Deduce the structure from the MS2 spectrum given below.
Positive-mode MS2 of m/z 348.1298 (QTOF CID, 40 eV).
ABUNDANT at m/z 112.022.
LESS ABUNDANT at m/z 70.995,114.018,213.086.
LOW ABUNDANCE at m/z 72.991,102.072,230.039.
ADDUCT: [M+H]+
FORMULA: C16H18FN5OS
SMILES: Cc1nc(CN2CC(F)CC2CNC(=O)c2cc(C#N)c[nH]2)cs1
